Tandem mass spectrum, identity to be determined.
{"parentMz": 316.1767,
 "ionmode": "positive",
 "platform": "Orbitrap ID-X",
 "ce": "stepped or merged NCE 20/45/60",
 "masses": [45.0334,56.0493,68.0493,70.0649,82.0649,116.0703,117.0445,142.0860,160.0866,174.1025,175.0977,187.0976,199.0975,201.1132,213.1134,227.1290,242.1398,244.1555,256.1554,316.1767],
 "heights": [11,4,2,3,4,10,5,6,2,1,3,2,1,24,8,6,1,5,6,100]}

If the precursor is [M+H]+, then M = 316.1767 - 1.0073 = 315.1694 Da.
For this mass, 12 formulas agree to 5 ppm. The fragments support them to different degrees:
C16H21N5O2 -0.3 ppm, 100%
C11H21F4N5O +3.8 ppm, 47%
C15H25NO6 +3.9 ppm, 49%
m/z 213.1134 is explained by C16H21N5O2 as C12H13N4+; no subformula of C15H25NO6 matches it.
Looks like C16H21N5O2 is the answer: fragments fit, -0.3 ppm, RDBE 9.
Annotated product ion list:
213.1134 C12H13N4+, loss of C4H9NO2
201.1132 C11H13N4+, loss of C5H9NO2
142.0860 C7H12NO2+, loss of C9H10N4
116.0703 C5H10NO2+, loss of C11H12N4
45.0334 C2H5O+, loss of C14H17N5O
Conclusion: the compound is COCC(=O)N1CCN(c2cc(-n3cccc3)nc(C)n2)CC1, formula C16H21N5O2.
